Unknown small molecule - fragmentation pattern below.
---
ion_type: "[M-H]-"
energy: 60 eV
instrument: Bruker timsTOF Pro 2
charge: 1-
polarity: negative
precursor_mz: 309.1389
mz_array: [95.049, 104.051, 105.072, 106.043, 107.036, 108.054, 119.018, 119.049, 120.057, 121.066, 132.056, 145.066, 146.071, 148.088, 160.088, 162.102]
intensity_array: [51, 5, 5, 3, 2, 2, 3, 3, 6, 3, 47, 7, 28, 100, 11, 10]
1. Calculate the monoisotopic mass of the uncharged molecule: 310.1463
2. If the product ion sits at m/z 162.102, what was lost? C5H9NO2S
3. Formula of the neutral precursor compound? C14H22N4O2S
4. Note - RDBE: 6
5. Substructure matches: sulfonamide, pyrrolidine
6. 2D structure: Cc1n[nH]c(C2CN(S(=O)(=O)C3(C)CC3)CC2C2CC2)n1
